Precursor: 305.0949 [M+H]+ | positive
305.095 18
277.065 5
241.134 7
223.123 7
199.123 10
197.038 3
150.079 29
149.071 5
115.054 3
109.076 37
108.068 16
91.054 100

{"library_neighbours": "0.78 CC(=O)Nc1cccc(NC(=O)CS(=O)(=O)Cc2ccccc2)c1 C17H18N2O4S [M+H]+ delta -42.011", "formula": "C15H16N2O3S", "fragments": "150.079 C8H10N2O+, 149.071 C8H9N2O+, 109.076 C6H9N2+, 108.068 C6H8N2+, 91.054 C7H7+", "smiles": "Cc1ccnc(NC(=O)CS(=O)(=O)Cc2ccccc2)c1", "instrument": "Orbitrap ID-X", "collision_energy": "NCE 30%"}
